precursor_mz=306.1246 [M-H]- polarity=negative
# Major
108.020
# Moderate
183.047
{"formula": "C18H17N3O2", "smiles": "C1CC(n2cc(NC(=O)c3cccc4ccccc34)cn2)CO1", "instrument": "Orbitrap ID-X", "collision_energy": "NCE 60%"}
